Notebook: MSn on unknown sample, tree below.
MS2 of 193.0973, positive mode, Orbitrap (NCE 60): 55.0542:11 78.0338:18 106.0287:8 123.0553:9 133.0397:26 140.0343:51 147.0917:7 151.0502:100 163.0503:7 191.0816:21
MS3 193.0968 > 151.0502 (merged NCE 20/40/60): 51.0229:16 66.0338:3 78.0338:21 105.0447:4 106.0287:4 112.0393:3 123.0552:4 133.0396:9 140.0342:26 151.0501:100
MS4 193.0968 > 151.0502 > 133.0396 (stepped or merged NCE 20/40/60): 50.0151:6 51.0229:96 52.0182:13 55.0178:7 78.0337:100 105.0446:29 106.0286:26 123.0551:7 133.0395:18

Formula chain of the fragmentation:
C10H13N2O2+ -(C3H6)-> C7H7N2O2+ -(H2O)-> C7H5N2O+
{"adduct": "[M+H]+", "formula": "C10H12N2O2", "smiles": "O=C(O)c1ccc(N2CCCC2)nc1"}
